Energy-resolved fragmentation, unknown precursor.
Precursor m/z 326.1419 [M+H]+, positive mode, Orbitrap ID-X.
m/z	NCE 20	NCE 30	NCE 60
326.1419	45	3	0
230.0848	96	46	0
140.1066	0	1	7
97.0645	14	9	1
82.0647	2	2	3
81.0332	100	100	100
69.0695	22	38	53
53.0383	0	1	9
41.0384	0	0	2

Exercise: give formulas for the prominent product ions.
230.0848 C10H16NO3S+; 97.0645 C6H9O+; 81.0332 C5H5O+; 69.0695 C5H9+
Empirical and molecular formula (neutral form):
C16H23NO4S
2D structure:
O=C(C1CCCC1)N1CCC(S(=O)(=O)Cc2ccco2)CC1
